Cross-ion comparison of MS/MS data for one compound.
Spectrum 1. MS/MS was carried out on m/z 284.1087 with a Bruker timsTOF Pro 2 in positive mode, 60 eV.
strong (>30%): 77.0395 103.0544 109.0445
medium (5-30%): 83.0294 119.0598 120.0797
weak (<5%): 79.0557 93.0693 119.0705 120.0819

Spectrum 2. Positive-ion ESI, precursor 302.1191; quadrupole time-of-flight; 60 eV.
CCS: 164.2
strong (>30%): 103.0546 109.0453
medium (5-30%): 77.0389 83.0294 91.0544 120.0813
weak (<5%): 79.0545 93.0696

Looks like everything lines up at 301.1120 from 284.1087 as [M+H-H2O]+; 301.1118 from 302.1191 as [M+H]+ neutral.
FORMULA: C17H16FNO3
FRAGMENTS: from the [M+H-H2O]+ precursor, 120.0797 C8H10N+, 109.0445 C7H6F+, 103.0544 C8H7+
SMILES: c1cc(F)ccc1CC(=O)NCC(C(=O)O)c1ccccc1
NAME: 3-[2-(4-fluorophenyl)acetamido]-2-phenylpropanoic acid
